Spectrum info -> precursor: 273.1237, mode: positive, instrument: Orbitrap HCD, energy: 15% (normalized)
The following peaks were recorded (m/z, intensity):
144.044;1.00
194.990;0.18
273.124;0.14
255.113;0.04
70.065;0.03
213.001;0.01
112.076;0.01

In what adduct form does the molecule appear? [M+H]+
What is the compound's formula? C15H16N2O3
Structure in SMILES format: O=C(O)CC1CCCN1C(=O)c1ccc2cc[nH]c2c1
